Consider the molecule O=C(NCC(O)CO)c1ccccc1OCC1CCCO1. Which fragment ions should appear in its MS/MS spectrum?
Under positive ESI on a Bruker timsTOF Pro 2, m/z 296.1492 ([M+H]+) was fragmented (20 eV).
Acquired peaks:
(205.0862,100) [C12H13O3+] / (83.0493,86) [C5H7O+] / (296.1489,69) [C15H22NO5+] / (187.0761,50) [C12H11O2+] / (87.0443,29) [C4H7O2+] / (123.0446,18) [C7H7O2+]
